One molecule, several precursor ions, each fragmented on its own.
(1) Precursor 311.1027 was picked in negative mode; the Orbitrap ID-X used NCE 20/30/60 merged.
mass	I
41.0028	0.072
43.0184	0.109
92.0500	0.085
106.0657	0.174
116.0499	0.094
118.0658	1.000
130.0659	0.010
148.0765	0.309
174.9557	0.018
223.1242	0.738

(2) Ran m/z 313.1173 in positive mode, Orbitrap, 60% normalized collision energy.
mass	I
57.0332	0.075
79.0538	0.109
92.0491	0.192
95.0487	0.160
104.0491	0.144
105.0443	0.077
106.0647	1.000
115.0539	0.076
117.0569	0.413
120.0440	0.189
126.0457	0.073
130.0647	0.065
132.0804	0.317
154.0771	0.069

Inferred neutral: 312.1100 from 311.1027 as [M-H]-; 312.1100 from 313.1173 as [M+H]+
Q: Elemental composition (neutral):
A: C17H16N2O4
Q: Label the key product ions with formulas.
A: from the [M+H]+ precursor, 132.0804 C9H10N+; 120.0440 C7H6NO+; 117.0569 C8H7N+; 106.0647 C7H8N+; 92.0491 C6H6N+
Q: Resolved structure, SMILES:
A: O=C(Nc1ccccc1)OCC1CN(c2ccccc2)C(=O)O1
Q: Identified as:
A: (2-oxo-3-phenyl-1,3-oxazolidin-5-yl)methyl phenylcarbamate
